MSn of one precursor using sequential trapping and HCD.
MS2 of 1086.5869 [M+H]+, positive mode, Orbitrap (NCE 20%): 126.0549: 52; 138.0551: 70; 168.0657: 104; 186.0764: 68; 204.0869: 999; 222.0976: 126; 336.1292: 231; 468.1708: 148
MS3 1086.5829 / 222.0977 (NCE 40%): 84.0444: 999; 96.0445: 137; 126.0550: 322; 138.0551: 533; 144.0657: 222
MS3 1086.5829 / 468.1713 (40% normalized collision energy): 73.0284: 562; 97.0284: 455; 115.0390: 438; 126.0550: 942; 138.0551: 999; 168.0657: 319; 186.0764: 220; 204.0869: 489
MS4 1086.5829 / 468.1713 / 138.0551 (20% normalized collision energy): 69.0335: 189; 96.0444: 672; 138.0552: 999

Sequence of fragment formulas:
C54H88NO21+, minus C36H58O8 gives C18H30NO13+
What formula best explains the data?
C54H87NO21
SMILES:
CC(=O)NC1C(OC2CCC3(C)C(CCC4(C)C3CC=C3C5CC(C)(C)CCC5(C(=O)OC5OC(CO)C(O)C(O)C5O)CCC34C)C2(C)C)OC(COC2OCC(O)C(O)C2OC2OCC(O)C(O)C2O)C(O)C1O
